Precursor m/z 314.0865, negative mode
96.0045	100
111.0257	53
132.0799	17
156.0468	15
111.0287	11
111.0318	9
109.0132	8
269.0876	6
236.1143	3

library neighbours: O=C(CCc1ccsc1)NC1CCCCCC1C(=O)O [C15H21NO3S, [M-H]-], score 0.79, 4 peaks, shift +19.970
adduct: [M-H]-
formula: C17H17NO3S
fragments: 156.0468 C10H6NO-, 111.0257 C9H3-, 96.0045 C5H4S-
rdbe: 10
groups: carboxylic acid; amide; benzene ring; thiophene
smiles: c1(C2CC2C(=O)O)ccc(NC(=O)c2cc(C)sc2C)cc1
instrument: Bruker timsTOF Pro 2
collision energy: 40 eV
ccs: 190.8
